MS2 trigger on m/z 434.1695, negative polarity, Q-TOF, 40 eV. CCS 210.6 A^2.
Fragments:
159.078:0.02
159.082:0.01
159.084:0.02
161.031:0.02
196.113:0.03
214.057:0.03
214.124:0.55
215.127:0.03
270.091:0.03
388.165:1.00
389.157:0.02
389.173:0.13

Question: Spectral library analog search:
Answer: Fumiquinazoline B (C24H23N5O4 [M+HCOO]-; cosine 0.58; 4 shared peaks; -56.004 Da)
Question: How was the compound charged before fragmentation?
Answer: [M+HCOO]-
Question: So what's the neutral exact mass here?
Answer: 389.1715
Question: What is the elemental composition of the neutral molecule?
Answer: C21H22F3N3O
Question: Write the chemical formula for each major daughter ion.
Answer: 388.165 C21H21F3N3O-, 214.124 C14H16NO-
Question: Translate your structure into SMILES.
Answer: c1(C(=O)NC2CCN(c3ccc(C(F)(F)F)cn3)CC2)ccc2c(c1)CCC2
